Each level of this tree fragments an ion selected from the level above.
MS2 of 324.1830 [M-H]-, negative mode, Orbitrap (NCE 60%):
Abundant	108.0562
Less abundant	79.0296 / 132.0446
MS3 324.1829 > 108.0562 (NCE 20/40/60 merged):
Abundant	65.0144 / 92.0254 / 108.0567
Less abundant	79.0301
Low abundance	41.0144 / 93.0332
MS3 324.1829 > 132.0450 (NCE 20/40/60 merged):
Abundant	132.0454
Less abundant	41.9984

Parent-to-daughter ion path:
C18H22N5O- -(C13H16N2O)-> C5H6N3-
C18H22N5O- -(C10H16N4)-> C8H6NO-
- Which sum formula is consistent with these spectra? C18H23N5O
- 2D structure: Cc1ccccc1NC(=O)N1CCC(N(C)c2ccncn2)CC1
